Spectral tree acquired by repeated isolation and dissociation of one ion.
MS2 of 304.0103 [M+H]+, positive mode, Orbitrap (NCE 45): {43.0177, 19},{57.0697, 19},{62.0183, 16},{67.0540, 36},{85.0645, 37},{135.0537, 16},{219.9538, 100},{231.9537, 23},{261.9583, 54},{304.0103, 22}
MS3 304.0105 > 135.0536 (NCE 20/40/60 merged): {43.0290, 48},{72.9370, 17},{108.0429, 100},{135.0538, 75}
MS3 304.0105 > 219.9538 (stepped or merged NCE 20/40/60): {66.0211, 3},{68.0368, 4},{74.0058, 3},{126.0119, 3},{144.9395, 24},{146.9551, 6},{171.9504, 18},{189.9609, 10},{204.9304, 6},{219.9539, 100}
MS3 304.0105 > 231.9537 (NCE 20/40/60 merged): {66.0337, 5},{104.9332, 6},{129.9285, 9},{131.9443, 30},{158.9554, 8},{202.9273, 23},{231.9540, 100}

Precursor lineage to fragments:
C10H15BrN3OS+ -(C5H8O)-> C5H7BrN3S+
C10H15BrN3OS+ -(C4H8O)-> C6H7BrN3S+
Provide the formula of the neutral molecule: C10H14BrN3OS
Molecular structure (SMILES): CSc1ncc(Br)c(NCC2CCCO2)n1
